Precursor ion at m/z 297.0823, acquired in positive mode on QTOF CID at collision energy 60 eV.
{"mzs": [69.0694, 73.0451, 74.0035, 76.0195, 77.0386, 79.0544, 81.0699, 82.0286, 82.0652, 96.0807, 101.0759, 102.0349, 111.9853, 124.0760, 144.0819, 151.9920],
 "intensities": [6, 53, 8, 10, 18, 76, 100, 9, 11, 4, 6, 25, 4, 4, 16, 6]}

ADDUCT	[M+H]+
CANDIDATE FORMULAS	C7H16F3N2O5P (+0.4 ppm), C7H16F4N4S2 (-0.8 ppm), C11H12N4O6 (-2.2 ppm), C12H13FN4O2S (+2.4 ppm), C11H18Cl2F4 (+9.6 ppm); 51 CHNOPSFCl formulas within 10 ppm
FORMULA	C12H13FN4O2S
SMILES	CC1(F)CCN(C(=O)c2nnc(-c3cscn3)o2)CC1
